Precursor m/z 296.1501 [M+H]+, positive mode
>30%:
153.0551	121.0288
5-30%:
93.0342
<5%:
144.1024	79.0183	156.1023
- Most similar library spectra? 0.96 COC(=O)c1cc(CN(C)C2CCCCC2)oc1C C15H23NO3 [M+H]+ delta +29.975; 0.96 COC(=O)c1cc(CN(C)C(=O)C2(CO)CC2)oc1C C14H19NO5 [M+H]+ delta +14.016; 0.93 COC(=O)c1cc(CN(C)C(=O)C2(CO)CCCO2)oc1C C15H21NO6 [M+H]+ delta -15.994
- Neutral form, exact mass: 295.1420
- Which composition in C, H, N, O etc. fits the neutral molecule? C15H21NO5
- Peak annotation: 153.0551 C8H9O3+; 121.0288 C7H5O2+; 93.0342 C6H5O+
- Name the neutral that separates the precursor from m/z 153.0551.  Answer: C7H13NO2
- Functional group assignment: ester; amide; alcohol; methoxy; furan
- What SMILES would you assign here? C(=O)(N(C)Cc1cc(C(=O)OC)c(C)o1)C1(CO)CCC1
- Instrument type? Bruker timsTOF Pro 2
- Energy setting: stepped 20/40/60 eV
- Collision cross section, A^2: 171.4
